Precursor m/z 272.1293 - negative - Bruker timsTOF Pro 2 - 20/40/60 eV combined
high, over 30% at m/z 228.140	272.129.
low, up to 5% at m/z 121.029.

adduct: [M-H]-
neutral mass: 273.1365
precursor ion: C16H18NO3-
neutral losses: CO2 (carbon dioxide) to 228.140
formula: C16H19NO3
rdbe: 8
smiles: O=C(O)c1cccc(C(=O)N2CCCC3CCCC32)c1
